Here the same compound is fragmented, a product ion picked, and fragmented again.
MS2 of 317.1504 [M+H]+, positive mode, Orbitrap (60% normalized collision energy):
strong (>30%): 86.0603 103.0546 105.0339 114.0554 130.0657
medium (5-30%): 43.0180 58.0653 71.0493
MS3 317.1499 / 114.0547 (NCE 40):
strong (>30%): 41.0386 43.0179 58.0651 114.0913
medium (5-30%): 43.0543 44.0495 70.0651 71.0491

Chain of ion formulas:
C17H21N2O4+, minus C12H13NO2 gives C5H8NO2+
- Which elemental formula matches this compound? C17H20N2O4
- What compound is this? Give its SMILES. O=C(Cc1cc(-c2ccccc2)on1)N1CCOCC1CCO
